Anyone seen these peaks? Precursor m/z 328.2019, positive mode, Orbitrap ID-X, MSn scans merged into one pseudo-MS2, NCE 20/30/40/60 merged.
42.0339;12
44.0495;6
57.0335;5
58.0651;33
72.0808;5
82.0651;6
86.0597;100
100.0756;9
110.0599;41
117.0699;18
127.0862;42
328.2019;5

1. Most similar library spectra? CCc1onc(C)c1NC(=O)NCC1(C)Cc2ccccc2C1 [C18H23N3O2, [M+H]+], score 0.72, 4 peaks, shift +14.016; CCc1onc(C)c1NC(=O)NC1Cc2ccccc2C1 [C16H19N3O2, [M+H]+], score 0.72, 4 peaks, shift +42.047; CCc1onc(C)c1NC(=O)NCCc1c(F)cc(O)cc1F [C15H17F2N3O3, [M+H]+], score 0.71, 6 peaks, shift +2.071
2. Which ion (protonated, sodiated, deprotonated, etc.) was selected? [M+H]+
3. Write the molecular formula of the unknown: C19H25N3O2
4. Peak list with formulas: 127.0862 C6H11N2O+; 110.0599 C6H8NO+; 86.0597 C4H8NO+
5. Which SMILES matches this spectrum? CCc1onc(C)c1NC(=O)NCC1CCc2ccccc2CC1
